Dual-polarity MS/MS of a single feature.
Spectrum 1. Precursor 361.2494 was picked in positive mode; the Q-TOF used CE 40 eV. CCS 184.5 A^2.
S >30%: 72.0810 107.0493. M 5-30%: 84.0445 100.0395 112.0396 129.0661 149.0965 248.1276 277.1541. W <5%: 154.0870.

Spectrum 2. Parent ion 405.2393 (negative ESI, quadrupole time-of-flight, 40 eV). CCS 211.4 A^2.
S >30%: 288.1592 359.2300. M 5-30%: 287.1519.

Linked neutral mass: 360.2421 from 361.2494 as [M+H]+, 360.2411 from 405.2393 as [M+HCOO]-
FORMULA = C21H32N2O3
FRAGMENTS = from the [M+H]+ precursor, 149.0965 C10H13O+; 129.0661 C5H9N2O2+; 107.0493 C7H7O+; 100.0395 C4H6NO2+; 72.0810 C4H10N+
SMILES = CC(C)Oc1ccc(CCC(C)NC(=O)C2CC(=O)N(C(C)C)C2)cc1
NAME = 5-oxo-1-(propan-2-yl)-N-{4-[4-(propan-2-yloxy)phenyl]butan-2-yl}pyrrolidine-3-carboxamide
